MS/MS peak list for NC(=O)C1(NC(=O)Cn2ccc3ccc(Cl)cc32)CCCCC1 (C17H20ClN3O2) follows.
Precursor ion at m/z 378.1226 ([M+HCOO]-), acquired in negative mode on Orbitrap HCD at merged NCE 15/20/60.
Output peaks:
332.117 / 100
314.107 / 2
190.006 / 4
167.082 / 16
150.011 / 12
141.103 / 10
44.998 / 3
41.998 / 17
